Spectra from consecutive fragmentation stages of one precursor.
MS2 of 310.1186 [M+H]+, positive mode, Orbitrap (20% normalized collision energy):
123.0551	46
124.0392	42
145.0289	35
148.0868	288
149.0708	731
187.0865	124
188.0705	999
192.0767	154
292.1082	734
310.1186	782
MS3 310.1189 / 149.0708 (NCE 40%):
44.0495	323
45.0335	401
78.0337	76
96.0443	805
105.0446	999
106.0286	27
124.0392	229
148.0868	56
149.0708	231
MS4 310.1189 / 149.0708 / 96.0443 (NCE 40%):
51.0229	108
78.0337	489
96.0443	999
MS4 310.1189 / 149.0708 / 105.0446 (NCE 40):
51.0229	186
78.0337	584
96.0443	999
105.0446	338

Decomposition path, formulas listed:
C17H16N3O3+, minus C9H7NO2 gives C8H9N2O+, minus C3H3N gives C5H6NO+
C17H16N3O3+, minus C9H7NO2 gives C8H9N2O+, minus C2H4O gives C6H5N2+
Q: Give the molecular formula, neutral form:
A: C17H15N3O3
Q: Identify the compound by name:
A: N-{2-[(1-benzofuran-2-ylcarbonyl)amino]ethyl}-2-pyridinecarboxamide
Q: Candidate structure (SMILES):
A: O=C(NCCNC(=O)c1cc2ccccc2o1)c1ccccn1
